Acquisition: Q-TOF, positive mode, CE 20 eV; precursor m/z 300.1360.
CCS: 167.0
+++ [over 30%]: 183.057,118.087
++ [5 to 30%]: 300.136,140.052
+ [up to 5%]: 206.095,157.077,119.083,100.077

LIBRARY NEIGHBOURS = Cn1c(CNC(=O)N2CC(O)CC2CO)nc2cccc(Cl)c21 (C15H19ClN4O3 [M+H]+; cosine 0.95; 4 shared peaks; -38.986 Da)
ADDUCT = [M+H]+
NEUTRAL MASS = 299.1281
CANDIDATE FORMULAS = C13H18FN3O4 (+2.0 ppm), C14H14FN7 (-2.5 ppm), C21H17NO (-7.7 ppm), C12H21F3NO2P (+8.4 ppm); 29 CHNOPSFCl formulas within 10 ppm
FORMULA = C13H18FN3O4
SMILES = C1C(O)CC(CO)N1C(=O)NCc1nccc(OC)c1F
